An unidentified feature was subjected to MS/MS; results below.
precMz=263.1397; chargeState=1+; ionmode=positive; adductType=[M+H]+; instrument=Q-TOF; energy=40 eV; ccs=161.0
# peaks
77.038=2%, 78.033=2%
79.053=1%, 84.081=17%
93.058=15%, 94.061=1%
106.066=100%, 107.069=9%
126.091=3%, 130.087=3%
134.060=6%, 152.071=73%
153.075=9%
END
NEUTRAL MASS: 262.1317
FORMULA: C14H18N2O3
GROUPS: carboxylic acid, amide, pyridine, piperidine
SMILES: O=C(O)C1CCCCN1C(=O)CCc1ccncc1
